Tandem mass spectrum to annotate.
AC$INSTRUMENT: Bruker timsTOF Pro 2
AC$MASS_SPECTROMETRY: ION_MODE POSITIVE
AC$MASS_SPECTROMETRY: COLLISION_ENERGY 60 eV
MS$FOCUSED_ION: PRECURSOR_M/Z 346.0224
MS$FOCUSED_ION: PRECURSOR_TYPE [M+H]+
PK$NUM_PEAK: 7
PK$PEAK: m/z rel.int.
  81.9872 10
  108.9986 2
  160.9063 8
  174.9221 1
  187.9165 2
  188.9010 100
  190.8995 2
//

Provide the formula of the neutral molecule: C12H16BrN3O2S. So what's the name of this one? 3-(4-bromothiophene-3-amido)-N-ethylpyrrolidine-1-carboxamide. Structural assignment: CCNC(=O)N1CCC(NC(=O)c2cscc2Br)C1.
